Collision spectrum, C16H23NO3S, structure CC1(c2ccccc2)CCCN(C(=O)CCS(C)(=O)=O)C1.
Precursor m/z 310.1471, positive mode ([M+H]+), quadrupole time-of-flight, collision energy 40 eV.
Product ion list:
  73.029(117)
  81.070(187) [C6H9+]
  84.044(52) [C4H6NO+]
  91.054(999) [C7H7+]
  98.096(170) [C6H12N+]
  105.070(242) [C8H9+]
  117.070(514) [C9H9+]
  131.086(67) [C10H11+]
  135.012(68) [C4H7O3S+]
  159.118(156) [C12H15+]
  176.144(567) [C12H18N+]
  230.154(306) [C15H20NO+]
CCS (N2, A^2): 167.9
